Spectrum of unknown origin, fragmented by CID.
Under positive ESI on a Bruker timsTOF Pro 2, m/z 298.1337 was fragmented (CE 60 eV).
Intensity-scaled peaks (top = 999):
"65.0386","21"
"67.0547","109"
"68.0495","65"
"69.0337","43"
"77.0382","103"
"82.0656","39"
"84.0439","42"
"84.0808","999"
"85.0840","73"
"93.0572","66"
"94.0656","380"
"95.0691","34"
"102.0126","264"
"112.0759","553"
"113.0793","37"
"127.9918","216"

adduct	[M+H]+
formula	C12H19N5O2S
smiles	CC(C)NC(=O)N1CCC(C(=O)Nc2nncs2)CC1
